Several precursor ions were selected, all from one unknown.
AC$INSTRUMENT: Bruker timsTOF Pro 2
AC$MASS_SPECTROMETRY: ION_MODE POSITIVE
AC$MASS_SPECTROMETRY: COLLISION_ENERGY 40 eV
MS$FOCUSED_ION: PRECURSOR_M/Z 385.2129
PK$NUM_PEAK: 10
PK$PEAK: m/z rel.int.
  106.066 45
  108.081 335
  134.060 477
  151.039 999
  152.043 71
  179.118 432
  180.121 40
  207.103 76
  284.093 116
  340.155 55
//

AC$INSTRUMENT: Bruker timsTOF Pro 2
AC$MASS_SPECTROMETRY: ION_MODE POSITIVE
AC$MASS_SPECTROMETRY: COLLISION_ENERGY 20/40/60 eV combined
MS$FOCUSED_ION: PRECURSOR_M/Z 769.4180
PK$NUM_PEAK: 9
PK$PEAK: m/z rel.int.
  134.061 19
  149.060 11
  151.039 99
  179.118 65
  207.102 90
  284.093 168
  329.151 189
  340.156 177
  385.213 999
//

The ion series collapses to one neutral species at 384.2056 from 385.2129 as [M+H]+; 384.2054 from 769.4180 as [2M+H]+.
Candidate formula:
C22H28N2O4
Top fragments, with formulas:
from the [M+H]+ precursor, 284.093 C16H14NO4+, 179.118 C10H15N2O+, 151.039 C8H7O3+, 134.060 C8H8NO+, 108.081 C7H10N+
What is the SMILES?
CCNC(=O)c1ccc(C)c(NC(=O)c2ccc(OC)cc2OCC(C)C)c1
